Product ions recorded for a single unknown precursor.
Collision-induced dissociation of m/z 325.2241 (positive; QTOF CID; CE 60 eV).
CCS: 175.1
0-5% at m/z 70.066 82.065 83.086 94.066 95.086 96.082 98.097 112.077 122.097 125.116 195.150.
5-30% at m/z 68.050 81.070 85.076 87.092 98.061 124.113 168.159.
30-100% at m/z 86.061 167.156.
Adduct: [M+H]+
Formula: C16H28N4O3
Smiles: NC(=O)C1(N2CCN(C(=O)C3CC(O)CN3)CC2)CCCCC1
